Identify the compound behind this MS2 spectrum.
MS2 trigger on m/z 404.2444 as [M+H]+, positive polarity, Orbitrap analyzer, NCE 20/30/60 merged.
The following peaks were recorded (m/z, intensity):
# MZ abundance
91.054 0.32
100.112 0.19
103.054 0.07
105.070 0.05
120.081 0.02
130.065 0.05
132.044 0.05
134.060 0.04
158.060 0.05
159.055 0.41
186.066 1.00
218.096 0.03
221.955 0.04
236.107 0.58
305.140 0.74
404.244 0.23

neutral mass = 403.2372
precursor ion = C24H30N5O+
fragments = 305.140 C18H17N4O+; 236.107 C16H14NO+; 186.066 C10H8N3O+
diagnostic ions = 91.054 = benzyl/tropylium
formula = C24H29N5O
rdbe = 13
groups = amide; tertiary amine; benzene ring; piperidine
smiles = CC1CCN(C(CNC(=O)c2ccccc2Cn2cncn2)c2ccccc2)CC1
